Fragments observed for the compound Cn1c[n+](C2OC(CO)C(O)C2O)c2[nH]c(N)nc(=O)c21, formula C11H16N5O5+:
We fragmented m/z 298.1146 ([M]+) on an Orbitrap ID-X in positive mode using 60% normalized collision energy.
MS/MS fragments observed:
strong (>30%): 166.073 167.057
medium (5-30%): 124.050 149.046 142.061
